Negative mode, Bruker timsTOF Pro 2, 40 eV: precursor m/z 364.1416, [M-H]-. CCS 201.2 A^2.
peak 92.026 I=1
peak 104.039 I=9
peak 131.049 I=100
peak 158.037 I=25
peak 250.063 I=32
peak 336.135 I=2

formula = C19H19N5O3
fragments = 131.049 C9H7O-
smiles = O=C(Nc1ccc(-n2cnnn2)cc1)c1ccc(OCC2CCCO2)cc1
